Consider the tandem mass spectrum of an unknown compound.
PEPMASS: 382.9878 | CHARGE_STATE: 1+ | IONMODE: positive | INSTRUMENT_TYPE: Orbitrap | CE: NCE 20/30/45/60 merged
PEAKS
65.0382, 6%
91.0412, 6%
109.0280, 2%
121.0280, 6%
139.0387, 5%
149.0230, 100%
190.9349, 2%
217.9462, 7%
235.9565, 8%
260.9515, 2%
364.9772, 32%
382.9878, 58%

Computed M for [M+H]+: 382.9878 - 1.0073 = 381.9805
Allowing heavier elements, C14H11IN2O3 fits at -2.4 ppm (RDBE 10).
Sub-formulas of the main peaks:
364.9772 C14H10IN2O2+, loss of water (H2O)
217.9462 C6H5IN+, loss of C8H7NO3
149.0230 C8H5O3+, loss of C6H7IN2
121.0280 C7H5O2+, loss of C7H7IN2O
91.0412 C6H5N+, loss of C8H7INO3
65.0382 C5H5+, loss of C9H7IN2O3
Which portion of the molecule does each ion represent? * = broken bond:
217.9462 *c1ccc(I)c(C)n1
149.0230 *C(=O)c1ccc2c(c1)OCO2
121.0280 *c1ccc2c(c1)OCO2
91.0412 *c1ccc(*)c(C)n1
The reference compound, Cc1nc(NC(=O)c2ccc3c(c2)OCO3)ccc1I, has the formula C14H11IN2O3.
